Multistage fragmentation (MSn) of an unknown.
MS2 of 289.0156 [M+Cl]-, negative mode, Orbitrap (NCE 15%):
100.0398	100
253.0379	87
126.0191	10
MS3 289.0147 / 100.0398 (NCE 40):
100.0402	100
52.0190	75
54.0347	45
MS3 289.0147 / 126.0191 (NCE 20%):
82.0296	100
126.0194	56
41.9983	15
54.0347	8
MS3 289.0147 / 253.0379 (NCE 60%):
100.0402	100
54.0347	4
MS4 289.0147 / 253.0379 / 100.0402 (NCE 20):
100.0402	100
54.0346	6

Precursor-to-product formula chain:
C11H11Cl2N2O3-, minus C7H5Cl2NO gives C4H6NO2-
C11H11Cl2N2O3-, minus C6H7Cl2N gives C5H4NO3-
C11H11Cl2N2O3-, minus ClH gives C11H10ClN2O3-, minus C7H4ClNO gives C4H6NO2-
Molecular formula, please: C11H11ClN2O3. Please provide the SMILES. O=C(Nc1ccc(Cl)cc1)NC1(C(=O)O)CC1.
